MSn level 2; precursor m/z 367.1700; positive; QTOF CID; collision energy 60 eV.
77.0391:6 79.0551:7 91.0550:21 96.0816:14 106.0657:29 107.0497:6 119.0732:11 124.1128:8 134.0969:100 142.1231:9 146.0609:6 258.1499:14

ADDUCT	[M+H]+
FORMULA	C18H26N2O4S
FRAGMENTS	258.1499 C16H20NO2+; 142.1231 C8H16NO+; 134.0969 C9H12N+; 124.1128 C8H14N+; 119.0732 C8H9N+; 106.0657 C7H8N+; 96.0816 C6H10N+; 91.0550 C7H7+
DIAGNOSTIC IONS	91.0550 = benzyl/tropylium; 77.0391 = phenyl
SMILES	CCNS(=O)(=O)c1ccc(CC(=O)N2CCC3(CCCOC3)C2)cc1
